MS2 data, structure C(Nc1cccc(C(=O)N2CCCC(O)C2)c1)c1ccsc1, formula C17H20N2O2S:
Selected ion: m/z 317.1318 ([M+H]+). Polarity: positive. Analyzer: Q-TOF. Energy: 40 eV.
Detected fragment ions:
**dominant, 30-100%** 97.011 [C5H5S+] 188.054 [C11H10NS+] 216.048 [C12H10NOS+]
**intermediate, 5-30%** 128.063 154.066 [C11H8N+] 155.073 [C11H9N+] 161.043 162.042 171.027 [C11H7S+] 173.030 218.045
**minor, 0-5%** 84.081 [C5H10N+] 104.050 [C7H6N+] 132.045 [C8H6NO+] 135.027 144.081 [C10H10N+] 147.027 187.045 [C11H9NS+] 190.049
CCS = 172.0
